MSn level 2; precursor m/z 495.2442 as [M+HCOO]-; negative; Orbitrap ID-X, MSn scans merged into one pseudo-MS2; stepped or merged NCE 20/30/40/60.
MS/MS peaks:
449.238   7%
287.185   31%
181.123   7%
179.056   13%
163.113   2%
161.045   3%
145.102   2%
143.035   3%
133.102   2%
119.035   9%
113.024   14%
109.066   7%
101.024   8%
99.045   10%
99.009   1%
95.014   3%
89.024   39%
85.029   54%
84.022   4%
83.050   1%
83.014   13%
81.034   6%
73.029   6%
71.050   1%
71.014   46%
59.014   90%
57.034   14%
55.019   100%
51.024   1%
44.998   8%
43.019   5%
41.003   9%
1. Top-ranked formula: C21H38O10
2. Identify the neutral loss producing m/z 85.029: C18H34O10
3. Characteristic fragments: 113.024 = hexuronic-acid or hexose ring fragment; 59.014 = acetate or sugar cross-ring ion
4. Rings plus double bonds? 3
5. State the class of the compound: Terpene glycosides
6. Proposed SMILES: CC(C)(O)C1CCC2(CO)C(O)CCC(C)(O)C2C1OC1OC(CO)C(O)C(O)C1O
7. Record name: Dictamnoside D
